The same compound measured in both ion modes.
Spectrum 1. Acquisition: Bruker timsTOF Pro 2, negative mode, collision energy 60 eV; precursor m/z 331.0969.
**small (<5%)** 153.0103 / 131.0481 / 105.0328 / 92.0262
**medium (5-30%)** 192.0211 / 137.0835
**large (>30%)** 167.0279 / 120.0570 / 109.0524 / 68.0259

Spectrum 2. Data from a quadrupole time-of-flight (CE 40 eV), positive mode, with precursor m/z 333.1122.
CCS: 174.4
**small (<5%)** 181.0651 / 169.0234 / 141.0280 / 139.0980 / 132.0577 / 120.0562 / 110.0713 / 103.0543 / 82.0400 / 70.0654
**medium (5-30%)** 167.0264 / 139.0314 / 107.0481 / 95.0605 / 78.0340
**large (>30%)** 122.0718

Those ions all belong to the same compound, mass 332.1042 from 331.0969 as [M-H]-, 332.1049 from 333.1122 as [M+H]+.
Molecular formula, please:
C16H17ClN4O2
Main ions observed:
from the [M+H]+ precursor, 167.0264 C9H8ClO+; 139.0314 C8H8Cl+; 122.0718 C6H8N3+; 107.0481 C7H7O+; 78.0340 C5H4N+
Give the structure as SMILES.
O=C(NC1(c2nnc[nH]2)CCC1)C1COc2ccc(Cl)cc2C1
